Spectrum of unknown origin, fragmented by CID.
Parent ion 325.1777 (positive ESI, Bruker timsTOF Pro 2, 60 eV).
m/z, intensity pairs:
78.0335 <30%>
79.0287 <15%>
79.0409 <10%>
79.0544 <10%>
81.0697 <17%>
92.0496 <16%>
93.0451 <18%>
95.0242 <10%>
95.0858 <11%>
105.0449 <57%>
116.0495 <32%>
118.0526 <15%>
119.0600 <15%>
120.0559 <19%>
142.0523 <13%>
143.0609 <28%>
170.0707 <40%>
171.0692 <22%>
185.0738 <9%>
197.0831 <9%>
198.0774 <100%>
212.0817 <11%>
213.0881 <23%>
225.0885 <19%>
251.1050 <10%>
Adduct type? [M+H]+
Determine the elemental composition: C17H20N6O
Annotated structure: CC1(C)CCC(CNc2ccc3nnc(-c4cccnc4)n3n2)O1
